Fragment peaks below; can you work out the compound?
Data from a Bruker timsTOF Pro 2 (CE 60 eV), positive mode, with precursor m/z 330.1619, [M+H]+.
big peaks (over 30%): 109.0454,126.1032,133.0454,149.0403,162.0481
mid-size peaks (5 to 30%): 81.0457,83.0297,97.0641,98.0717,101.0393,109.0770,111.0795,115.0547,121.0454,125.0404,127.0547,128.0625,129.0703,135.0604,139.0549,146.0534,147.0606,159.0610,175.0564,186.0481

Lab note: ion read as [M+H]+, so M = 330.1619 - 1.0073 = 329.1546 Da.
Even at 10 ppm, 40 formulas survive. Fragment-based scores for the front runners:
C15H21F2N3O3 -1.4 ppm, 91%
C18H20FN3O2 +2.0 ppm, 100%
C13H21ClFN7 +4.6 ppm, 91%
C11H17F2N9O +6.7 ppm, 99%
C15H24FN3O2S -8.2 ppm, 90%
Fragment-based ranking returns C18H20FN3O2; error = +2.0 ppm, RDBE = 10.
Taking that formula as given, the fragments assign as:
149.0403 C9H6FO+, loss of C9H15N3O
133.0454 C9H6F+, loss of C9H15N3O2
126.1032 C6H12N3+, loss of C12H9FO2
109.0454 C7H6F+, loss of C11H15N3O2; fluorobenzyl
98.0717 C4H8N3+, loss of C14H13FO2
Compound: CCc1[nH]nc(NC(=O)C2CC23CCOc2ccc(F)cc23)c1C; Formula: C18H20FN3O2
